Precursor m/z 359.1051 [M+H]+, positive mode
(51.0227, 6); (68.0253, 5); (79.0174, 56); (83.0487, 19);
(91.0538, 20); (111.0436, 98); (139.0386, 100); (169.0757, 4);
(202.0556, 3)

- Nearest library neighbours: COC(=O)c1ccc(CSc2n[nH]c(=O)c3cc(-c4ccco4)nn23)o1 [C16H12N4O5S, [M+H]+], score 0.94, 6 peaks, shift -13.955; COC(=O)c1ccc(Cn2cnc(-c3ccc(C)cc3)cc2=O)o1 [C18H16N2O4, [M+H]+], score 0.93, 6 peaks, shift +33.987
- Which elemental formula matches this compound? C18H18N2O4S
- Main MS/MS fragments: 139.0386 C7H7O3+, 111.0436 C6H7O2+, 91.0538 C7H7+, 83.0487 C5H7O+, 79.0174 C5H3O+
- Structure, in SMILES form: COC(=O)c1ccc(CSc2ncc(CO)n2Cc2ccccc2)o1
- MS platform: Orbitrap ID-X
- Which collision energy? NCE 60
